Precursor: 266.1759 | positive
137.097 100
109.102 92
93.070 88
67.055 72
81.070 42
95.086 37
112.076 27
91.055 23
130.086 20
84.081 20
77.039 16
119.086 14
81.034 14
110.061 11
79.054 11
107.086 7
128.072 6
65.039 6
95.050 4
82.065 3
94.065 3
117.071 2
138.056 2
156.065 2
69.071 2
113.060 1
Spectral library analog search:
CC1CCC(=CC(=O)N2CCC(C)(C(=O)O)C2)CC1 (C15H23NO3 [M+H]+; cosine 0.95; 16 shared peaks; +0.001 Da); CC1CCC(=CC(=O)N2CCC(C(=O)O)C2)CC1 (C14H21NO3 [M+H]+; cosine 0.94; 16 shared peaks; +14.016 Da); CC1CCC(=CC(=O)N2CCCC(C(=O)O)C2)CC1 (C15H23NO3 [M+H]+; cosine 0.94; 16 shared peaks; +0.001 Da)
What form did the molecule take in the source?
[M+H]+
Formula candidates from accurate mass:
C15H23NO3 (+3.1 ppm), C13H25F2NS (+3.9 ppm), C13H20FN5 (-6.2 ppm); 9 CHNOPSFCl formulas within 10 ppm
Deduce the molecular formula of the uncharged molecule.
C15H23NO3
Q: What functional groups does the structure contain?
carboxylic acid, amide, piperidine
Enter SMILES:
CC1CCC(=CC(=O)N2CCC(C(=O)O)CC2)CC1
Instrument:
Bruker timsTOF Pro 2
Energy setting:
40 eV
Collision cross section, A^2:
166.2
